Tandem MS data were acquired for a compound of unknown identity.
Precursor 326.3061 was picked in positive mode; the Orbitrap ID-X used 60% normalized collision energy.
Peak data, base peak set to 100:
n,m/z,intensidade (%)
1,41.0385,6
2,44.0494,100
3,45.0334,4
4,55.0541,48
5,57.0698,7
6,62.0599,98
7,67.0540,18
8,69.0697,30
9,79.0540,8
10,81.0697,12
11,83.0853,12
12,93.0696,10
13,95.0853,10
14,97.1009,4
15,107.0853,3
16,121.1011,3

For [M+H]+ the neutral molecule weighs 326.3061 - 1.0073 = 325.2988.
There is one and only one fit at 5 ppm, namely C20H39NO2 (error +2.3 ppm, RDBE 2).
So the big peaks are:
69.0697 C5H9+, loss of C15H31NO2
67.0540 C5H7+, loss of C15H33NO2
62.0599 C2H8NO+, loss of C18H32O
55.0541 C4H7+, loss of C16H33NO2
44.0494 C2H6N+, loss of C18H34O2
Substructures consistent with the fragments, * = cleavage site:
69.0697 *CCCCC
62.0599 *NCCO
55.0541 *CCCC
Verdict: n-oleoylethanolamine, formula C20H39NO2, SMILES CCCCCCCCC=CCCCCCCCC(=O)NCCO.
Which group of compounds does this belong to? Organonitrogen compounds / Amines
